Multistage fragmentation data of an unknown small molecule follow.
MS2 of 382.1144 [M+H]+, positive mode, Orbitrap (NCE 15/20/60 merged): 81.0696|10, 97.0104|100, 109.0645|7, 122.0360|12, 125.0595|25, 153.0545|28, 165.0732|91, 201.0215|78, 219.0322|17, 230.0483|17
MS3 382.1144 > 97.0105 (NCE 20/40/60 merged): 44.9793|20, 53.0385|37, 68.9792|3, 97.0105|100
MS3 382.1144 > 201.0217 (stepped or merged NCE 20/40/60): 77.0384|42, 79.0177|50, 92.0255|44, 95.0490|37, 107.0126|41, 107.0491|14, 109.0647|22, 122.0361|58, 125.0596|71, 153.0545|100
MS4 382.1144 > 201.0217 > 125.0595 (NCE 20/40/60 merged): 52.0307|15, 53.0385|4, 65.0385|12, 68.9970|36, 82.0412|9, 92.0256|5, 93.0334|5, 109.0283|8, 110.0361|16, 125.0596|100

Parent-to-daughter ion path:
C18H24NO4S2+ -(C13H19NO4S)-> C5H5S+
C18H24NO4S2+ -(C10H15NS)-> C8H9O4S+ -(CO2S)-> C7H9O2+
Elemental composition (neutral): C18H23NO4S2. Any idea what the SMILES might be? COc1ccc(S(=O)(=O)NCC2(c3cccs3)CCCC2)c(OC)c1.
